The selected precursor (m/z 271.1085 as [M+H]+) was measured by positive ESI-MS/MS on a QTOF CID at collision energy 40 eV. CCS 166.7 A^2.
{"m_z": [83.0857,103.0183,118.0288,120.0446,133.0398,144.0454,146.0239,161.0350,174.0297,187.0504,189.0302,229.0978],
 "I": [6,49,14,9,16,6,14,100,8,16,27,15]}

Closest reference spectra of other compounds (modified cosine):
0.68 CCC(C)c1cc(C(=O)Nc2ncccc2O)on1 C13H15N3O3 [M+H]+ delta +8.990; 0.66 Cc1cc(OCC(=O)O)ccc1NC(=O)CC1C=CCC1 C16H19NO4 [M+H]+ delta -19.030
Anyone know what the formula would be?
C15H14N2O3
Precursor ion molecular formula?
C15H15N2O3+
Major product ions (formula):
229.0978 C13H13N2O2+, 189.0302 C9H5N2O3+, 187.0504 C10H7N2O2+, 161.0350 C8H5N2O2+, 146.0239 C8H4NO2+, 133.0398 C7H5N2O+, 118.0288 C7H4NO+, 103.0183 C7H3O+
Structure, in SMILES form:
C1CC=CC1CC(=O)Nc1ccc2c(c1)C(=O)NC2=O
